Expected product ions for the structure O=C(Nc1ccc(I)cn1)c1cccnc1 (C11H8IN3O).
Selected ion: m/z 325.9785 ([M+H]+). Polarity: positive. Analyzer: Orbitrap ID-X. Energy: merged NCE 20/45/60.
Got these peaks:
# Ion m/z, norm. int., label
78.0337, 13, C5H4N+
80.0492, 75, C5H6N+
106.0285, 14, C6H4NO+
198.0660, 7, C11H8N3O+
221.9411, 15, 
246.9363, 8, C6H4IN2O+
307.9680, 13, C11H7IN3+
325.9785, 100, C11H9IN3O+
